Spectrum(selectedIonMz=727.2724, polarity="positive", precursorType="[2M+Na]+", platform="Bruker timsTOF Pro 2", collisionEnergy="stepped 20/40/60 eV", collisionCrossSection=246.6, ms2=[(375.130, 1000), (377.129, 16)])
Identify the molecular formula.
C18H19F3N2O2
Rings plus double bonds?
9
